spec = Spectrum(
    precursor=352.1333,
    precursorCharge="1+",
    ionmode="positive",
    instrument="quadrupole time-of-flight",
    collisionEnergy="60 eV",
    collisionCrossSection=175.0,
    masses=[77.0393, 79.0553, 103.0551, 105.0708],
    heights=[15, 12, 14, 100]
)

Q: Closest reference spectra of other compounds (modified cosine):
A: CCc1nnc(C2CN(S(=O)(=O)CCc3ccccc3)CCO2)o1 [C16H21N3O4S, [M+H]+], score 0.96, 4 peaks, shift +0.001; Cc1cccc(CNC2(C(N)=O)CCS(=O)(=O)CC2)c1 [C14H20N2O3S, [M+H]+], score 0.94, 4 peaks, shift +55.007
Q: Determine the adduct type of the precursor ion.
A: [M+H]+
Q: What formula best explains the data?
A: C16H21N3O4S
Q: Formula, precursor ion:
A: C16H22N3O4S+
Q: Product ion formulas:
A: 105.0708 C8H9+, 103.0551 C8H7+, 77.0393 C6H5+
Q: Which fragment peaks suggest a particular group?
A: 77.0393 = phenyl
Q: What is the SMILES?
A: Cc1cccc(CS(=O)(=O)N2CC(C)OC(c3nc(C)no3)C2)c1
Q: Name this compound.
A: (2R,6R)-2-methyl-6-(3-methyl-1,2,4-oxadiazol-5-yl)-4-[(3-methylphenyl)methanesulfonyl]morpholine
